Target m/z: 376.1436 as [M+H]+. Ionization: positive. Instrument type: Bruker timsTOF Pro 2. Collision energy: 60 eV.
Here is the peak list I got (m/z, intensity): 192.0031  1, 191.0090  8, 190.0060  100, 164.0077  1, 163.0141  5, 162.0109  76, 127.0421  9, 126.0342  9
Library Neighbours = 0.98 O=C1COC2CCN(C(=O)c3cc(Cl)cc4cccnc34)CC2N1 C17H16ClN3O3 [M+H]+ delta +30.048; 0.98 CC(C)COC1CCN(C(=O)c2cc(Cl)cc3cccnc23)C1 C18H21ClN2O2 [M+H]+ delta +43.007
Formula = C19H22ClN3O3
Fragments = 190.0060 C10H5ClNO+, 162.0109 C9H5ClN+, 127.0421 C9H5N+, 126.0342 C9H4N+
Rdbe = 10
Smiles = CN(CC(=O)O)C1CCCN(C(=O)c2ccc(Cl)c3cccnc23)CC1
